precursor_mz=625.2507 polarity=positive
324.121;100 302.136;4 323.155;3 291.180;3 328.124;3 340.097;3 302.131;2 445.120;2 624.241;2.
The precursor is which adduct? [2M+Na]+. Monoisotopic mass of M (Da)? 301.1314. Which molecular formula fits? C17H19NO4. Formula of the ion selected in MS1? C34H38N2NaO8+. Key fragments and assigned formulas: 324.121 C17H19NNaO4+. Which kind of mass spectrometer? Bruker timsTOF Pro 2. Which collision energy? 20 eV. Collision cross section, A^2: 286.1.
